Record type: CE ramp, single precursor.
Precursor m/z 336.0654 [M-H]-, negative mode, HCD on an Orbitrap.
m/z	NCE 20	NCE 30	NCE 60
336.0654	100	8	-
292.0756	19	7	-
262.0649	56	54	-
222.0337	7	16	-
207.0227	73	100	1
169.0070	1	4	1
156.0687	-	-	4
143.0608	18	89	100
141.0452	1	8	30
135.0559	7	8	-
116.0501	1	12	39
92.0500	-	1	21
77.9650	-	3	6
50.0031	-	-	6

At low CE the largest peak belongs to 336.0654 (C14H14N3O5S-); by high CE, 143.0608 (C9H7N2-) is largest.
formula: C14H15N3O5S
smiles: O=C(O)C1(NS(=O)(=O)c2cnn(-c3ccccc3)c2)CCOC1
